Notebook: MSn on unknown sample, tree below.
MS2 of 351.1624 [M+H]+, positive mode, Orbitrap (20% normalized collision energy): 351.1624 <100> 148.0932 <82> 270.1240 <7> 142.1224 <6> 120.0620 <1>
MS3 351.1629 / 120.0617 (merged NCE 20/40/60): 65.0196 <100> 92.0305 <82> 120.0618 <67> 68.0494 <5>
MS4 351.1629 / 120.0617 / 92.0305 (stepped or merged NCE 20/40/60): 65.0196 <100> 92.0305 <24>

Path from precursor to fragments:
C17H21F2N4O2+, minus C12H13N3O2 gives C5H8F2N+, minus C2H4 gives C3H4F2N+
1. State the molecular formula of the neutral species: C17H20F2N4O2
2. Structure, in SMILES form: Cc1cc(-c2nc(C(=O)NC3CCN(CC(F)F)CC3)co2)ccn1
